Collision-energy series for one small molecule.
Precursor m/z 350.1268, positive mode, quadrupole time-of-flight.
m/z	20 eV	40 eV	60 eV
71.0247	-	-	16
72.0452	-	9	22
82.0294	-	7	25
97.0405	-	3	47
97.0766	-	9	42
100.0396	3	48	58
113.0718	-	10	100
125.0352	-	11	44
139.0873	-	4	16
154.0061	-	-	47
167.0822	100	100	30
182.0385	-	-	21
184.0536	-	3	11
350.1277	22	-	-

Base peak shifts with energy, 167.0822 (C8H11N2O2+) first, then 113.0718 (C5H9N2O+) at the top of the ramp.
{"adduct": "[M+H]+", "fragments": "184.0536 C9H11ClNO+; 182.0385 C9H9ClNO+; 167.0822 C8H11N2O2+; 154.0061 C7H5ClNO+; 139.0873 C7H11N2O+; 125.0352 C5H5N2O2+; 113.0718 C5H9N2O+; 100.0396 C4H6NO2+", "formula": "C17H20ClN3O3", "smiles": "c1(CCC(=O)N2CC(C)Oc3c(Cl)cccc32)nnc(C(C)C)o1"}
